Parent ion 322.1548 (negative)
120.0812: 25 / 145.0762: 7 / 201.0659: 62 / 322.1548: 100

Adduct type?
[M-H]-
What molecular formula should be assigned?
C19H21N3O2
Give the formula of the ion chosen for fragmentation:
C19H20N3O2-
Annotate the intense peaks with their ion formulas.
201.0659 C11H9N2O2-, 145.0762 C9H9N2-, 120.0812 C8H10N-
Enter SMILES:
Cc1cc(C)cc(NC(=O)NC2CCN(c3ccccc3)C2=O)c1
Known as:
1-(3,5-DIMETHYLPHENYL)-3-(2-OXO-1-PHENYLPYRROLIDIN-3-YL)UREA
Instrument:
Orbitrap ID-X
Collision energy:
NCE 20
